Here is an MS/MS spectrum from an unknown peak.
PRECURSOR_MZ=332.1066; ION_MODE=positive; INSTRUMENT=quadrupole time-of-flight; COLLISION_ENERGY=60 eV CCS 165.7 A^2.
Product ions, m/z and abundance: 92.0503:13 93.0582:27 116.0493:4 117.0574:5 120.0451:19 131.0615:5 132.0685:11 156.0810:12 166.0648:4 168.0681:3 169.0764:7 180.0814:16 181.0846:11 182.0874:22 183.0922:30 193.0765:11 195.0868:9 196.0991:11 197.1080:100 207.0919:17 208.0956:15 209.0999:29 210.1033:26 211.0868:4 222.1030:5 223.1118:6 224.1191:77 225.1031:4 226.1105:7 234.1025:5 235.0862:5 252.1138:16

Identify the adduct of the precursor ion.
[M+H]+
What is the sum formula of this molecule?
C16H17N3O3S
SMILES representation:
Cc1ccc(C(=O)Nc2cccc3c2CCN3S(C)(=O)=O)cn1
Known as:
N-(1-methanesulfonyl-2,3-dihydro-1H-indol-4-yl)-6-methylpyridine-3-carboxamide
